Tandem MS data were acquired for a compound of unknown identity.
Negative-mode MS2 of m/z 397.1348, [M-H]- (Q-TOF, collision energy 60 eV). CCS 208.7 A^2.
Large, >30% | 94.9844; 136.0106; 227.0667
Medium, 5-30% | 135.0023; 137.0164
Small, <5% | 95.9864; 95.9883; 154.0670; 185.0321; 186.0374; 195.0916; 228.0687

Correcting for [M-H]-, the parent compound comes out at 397.1348 + 1.0073 = 398.1421 Da.
Taking C20H22N4O3S from the 146 candidates at 10 ppm (+2.0 ppm error, RDBE 12).
Can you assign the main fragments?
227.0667 C13H11N2S-, loss of C7H10N2O3
136.0106 C6H4N2S-, loss of C14H17N2O3
135.0023 C6H3N2S-, loss of C14H18N2O3
The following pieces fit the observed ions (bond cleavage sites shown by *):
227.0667 *c1cc2c(C)nn(-c3ccccc3C)c2s1
136.0106 *c1cc2c(C)nn(*)c2s1
135.0023 *c1cc2c(C)nn(*)c2s1
The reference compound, COC(=O)N1CCC(NC(=O)c2cc3c(C)nn(-c4ccccc4C)c3s2)C1, has the formula C20H22N4O3S.
